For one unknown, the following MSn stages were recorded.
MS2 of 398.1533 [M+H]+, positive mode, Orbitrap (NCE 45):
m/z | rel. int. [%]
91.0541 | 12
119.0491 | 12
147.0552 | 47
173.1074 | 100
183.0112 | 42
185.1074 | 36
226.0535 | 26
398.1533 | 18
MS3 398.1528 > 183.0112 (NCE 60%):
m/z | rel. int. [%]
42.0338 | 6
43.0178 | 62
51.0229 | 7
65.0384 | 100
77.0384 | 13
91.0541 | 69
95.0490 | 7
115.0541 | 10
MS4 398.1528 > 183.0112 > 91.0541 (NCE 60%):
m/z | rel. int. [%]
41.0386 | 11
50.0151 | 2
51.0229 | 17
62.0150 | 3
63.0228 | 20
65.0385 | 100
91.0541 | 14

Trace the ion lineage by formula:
C21H24N3O3S+ -(C13H17N3)-> C8H7O3S+ -(CO3S)-> C7H7+
- Based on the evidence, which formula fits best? C21H23N3O3S
- Top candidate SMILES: CC(=O)c1ccc(S(=O)(=O)NCCn2nc(C)c(-c3ccccc3)c2C)cc1
